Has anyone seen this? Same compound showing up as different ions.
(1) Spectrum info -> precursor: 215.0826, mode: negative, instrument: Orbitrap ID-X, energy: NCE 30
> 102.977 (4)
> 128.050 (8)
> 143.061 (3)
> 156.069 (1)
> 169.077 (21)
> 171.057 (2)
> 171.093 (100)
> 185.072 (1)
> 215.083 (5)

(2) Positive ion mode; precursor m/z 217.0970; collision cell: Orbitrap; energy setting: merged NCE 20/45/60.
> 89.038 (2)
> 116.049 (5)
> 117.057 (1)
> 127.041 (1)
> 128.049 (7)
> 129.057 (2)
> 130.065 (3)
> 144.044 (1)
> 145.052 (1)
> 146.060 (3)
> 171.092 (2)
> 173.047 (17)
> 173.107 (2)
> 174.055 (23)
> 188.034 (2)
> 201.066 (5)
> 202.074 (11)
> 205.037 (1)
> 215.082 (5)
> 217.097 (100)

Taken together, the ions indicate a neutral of 216.0899 from 215.0826 as [M-H]-; 216.0897 from 217.0970 as [M+H]+.
1. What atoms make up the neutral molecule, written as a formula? C12H12N2O2
2. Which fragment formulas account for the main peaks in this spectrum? from the [M+H]+ precursor, 202.074 C11H10N2O2+; 201.066 C11H9N2O2+; 174.055 C10H8NO2+; 173.047 C10H7NO2+; 128.049 C9H6N+
3. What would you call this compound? 2-(dimethylamino)quinoline-4-carboxylic acid
4. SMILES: CN(C)c1cc(C(=O)O)c2ccccc2n1
